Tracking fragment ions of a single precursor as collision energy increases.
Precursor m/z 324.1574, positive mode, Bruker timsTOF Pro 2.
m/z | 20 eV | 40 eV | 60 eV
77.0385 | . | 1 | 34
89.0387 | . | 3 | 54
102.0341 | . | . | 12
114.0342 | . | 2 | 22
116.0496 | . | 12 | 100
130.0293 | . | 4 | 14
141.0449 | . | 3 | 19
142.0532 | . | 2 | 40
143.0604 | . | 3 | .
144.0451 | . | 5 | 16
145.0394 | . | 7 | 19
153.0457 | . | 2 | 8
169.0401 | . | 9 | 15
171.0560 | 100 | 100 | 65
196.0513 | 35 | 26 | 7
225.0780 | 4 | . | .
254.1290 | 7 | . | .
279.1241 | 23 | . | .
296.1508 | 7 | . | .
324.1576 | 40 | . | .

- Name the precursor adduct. [M+H]+
- Identify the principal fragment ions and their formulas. 196.0513 C11H6N3O+; 171.0560 C10H7N2O+; 169.0401 C10H5N2O+; 145.0394 C8H5N2O+; 142.0532 C9H6N2+; 141.0449 C9H5N2+; 77.0385 C6H5+
- Molecular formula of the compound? C16H17N7O
- Proposed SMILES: O=C(c1ccnn1-c1ccccc1)N1CCCC(c2nnn[nH]2)C1
